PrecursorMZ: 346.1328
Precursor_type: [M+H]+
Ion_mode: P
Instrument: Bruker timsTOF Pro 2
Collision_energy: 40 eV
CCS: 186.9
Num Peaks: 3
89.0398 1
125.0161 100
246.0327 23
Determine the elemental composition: C18H20ClN3O2
Motif-indicating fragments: 125.0161 = chlorobenzyl
Structure, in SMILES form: CN(C(=O)c1ccc(=O)n(Cc2ccccc2Cl)c1)C1CCNC1
